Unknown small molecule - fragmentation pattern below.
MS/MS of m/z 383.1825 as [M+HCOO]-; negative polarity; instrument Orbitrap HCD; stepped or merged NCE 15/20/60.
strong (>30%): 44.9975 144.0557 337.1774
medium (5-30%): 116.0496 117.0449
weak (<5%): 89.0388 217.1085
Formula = C18H22N6O
Smiles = Cc1c(C(=O)NCCn2cc(-c3ccccc3)nn2)cnn1C(C)C
